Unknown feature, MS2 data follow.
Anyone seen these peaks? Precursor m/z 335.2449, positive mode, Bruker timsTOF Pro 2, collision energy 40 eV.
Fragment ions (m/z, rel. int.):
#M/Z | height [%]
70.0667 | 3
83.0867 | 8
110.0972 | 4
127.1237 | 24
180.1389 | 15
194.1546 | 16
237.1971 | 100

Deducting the [M+H]+ adduct from the precursor gives 335.2449 - 1.0073 = 334.2376 Da.
10 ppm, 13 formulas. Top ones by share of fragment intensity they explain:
C11H30N10S +0.2 ppm, 100%
C18H30N4O2 +2.2 ppm, 100%
C11H27FN10O +6.9 ppm, 100%
C13H28F2N8 -8.6 ppm, 100%
Coverage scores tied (C18H30N4O2, C11H30N10S); formula set to C18H30N4O2 (+2.2 ppm, RDBE 6).
Fragment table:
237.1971 C14H25N2O+, loss of C4H6N2O
194.1546 C12H20NO+, loss of C6H11N3O
180.1389 C11H18NO+, loss of C7H13N3O
127.1237 C7H15N2+, loss of C11H16N2O2
83.0867 C6H11+, loss of C12H20N4O2
Annotation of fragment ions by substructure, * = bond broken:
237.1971 *C(C)N1CCC(NC(=O)C2CCCCC2)CC1
194.1546 *CCC(CC*)NC(=O)C1CCCCC1
127.1237 *NC1CCN(C(*)C)CC1
83.0867 *C1CCCCC1
What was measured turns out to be CCc1nnc(C(C)N2CCC(NC(=O)C3CCCCC3)CC2)o1, i.e. C18H30N4O2.
